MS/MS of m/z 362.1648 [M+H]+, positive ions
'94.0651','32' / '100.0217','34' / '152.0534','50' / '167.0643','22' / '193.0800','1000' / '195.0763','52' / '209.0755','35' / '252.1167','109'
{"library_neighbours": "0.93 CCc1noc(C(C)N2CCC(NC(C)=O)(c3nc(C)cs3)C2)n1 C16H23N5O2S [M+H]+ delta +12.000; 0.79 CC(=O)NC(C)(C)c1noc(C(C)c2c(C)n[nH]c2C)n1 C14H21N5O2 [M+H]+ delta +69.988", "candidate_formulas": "C17H23N5O2S (+0.8 ppm), C25H19N3 (-1.0 ppm), C14H27ClF3N3S (+2.5 ppm), C14H22ClF2N7 (-5.0 ppm); 66 CHNOPSFCl formulas within 10 ppm", "formula": "C17H23N5O2S", "precursor_ion": "C17H24N5O2S+", "smiles": "CC(=O)NC1(c2nc(C)cs2)CCN(C(C)c2nc(C3CC3)no2)C1", "instrument": "Bruker timsTOF Pro 2", "collision_energy": "40 eV", "ccs": "187.0"}
